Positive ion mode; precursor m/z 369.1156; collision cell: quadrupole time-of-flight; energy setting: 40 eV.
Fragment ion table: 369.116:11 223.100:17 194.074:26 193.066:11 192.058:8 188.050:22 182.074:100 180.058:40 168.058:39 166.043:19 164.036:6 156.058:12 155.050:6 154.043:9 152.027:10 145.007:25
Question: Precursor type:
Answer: [M+H]+
Question: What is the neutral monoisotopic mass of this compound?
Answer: 368.1074
Question: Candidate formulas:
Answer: C19H14F2N4O2 (-0.4 ppm), C16H21ClN4O2S (+2.6 ppm), C9H21ClF3N6O2P (-5.7 ppm), C11H18F6N4OS (-6.1 ppm), C11H21ClF4N4OS (+6.1 ppm); 130 CHNOPSFCl formulas within 10 ppm
Question: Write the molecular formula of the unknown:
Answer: C16H21ClN4O2S
Question: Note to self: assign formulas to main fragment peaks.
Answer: 223.100 C12H16ClN2+, 194.074 C11H13ClN+, 182.074 C8H12N3S+, 180.058 C10H11ClN+, 168.058 C7H10N3S+, 166.043 C7H8N3S+, 156.058 C8H11ClN+, 145.007 C4H5N2O2S+
Question: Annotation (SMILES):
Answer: Cc1c(Cl)cccc1N1CCCN(S(=O)(=O)c2cn(C)cn2)CC1
